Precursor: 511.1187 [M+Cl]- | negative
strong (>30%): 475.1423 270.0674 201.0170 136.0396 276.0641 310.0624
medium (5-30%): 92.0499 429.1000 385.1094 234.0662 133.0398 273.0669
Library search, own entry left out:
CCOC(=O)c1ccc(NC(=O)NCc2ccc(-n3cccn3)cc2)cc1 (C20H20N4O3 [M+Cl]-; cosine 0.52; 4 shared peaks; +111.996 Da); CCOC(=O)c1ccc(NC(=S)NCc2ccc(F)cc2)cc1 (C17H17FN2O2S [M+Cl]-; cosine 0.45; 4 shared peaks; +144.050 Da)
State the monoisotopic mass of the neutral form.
476.1496
Formula:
C25H21FN4O5
Predicted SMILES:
c1cc(F)ccc1Cn1c(=O)c2ncccc2n(CC(=O)Nc2ccccc2C(=O)OCC)c1=O
Instrument:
Orbitrap ID-X
CE:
NCE 15/20/60 merged
